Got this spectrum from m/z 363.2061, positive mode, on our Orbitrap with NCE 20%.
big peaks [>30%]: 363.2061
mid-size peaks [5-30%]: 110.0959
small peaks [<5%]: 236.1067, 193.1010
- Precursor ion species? [M+H]+
- MolecularFormula: C23H26N2O2
- Name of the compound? Solifenacin
- Report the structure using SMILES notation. O=C(OC1CN2CCC1CC2)N1CCc2ccccc2C1c1ccccc1
